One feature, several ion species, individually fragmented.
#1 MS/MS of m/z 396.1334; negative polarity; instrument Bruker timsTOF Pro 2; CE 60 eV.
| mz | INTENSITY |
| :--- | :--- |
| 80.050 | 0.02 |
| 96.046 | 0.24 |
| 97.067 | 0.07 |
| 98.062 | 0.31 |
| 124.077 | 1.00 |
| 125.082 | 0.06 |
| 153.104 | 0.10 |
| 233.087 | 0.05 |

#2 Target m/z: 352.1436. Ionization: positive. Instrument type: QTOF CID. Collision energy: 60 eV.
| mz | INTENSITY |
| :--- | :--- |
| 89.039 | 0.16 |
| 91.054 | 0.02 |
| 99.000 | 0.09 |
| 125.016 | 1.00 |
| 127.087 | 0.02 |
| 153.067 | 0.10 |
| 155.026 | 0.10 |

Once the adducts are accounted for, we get 351.1352 from 396.1334 as [M+HCOO]-, 351.1363 from 352.1436 as [M+H]+.
Formula: C17H22ClN3O3
Fragments: from the [M+HCOO]- precursor, 153.104 C8H13N2O-, 124.077 C7H10NO-, 98.062 C5H8NO-, 97.067 C6H9O-, 96.046 C5H6NO-
Smiles: COc1cc(Cl)ccc1CNC(=O)N1CC(NC(=O)C2CCC2)C1
